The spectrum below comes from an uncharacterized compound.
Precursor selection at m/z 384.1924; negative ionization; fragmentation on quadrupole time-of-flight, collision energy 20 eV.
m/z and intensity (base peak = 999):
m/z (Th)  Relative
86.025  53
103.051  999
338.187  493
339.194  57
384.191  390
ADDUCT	[M+HCOO]-
NEUTRAL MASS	339.1947
FRAGMENTS	339.194 C20H25N3O2-; 338.187 C20H24N3O2-; 103.051 C3H7N2O2-; 86.025 C3H4NO2-
NEUTRAL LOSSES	CH2O2 (formic acid from the adduct) to 338.187
FORMULA	C20H25N3O2
SMILES	O=C(NCCO)NC1CN(Cc2ccccc2)CC1c1ccccc1
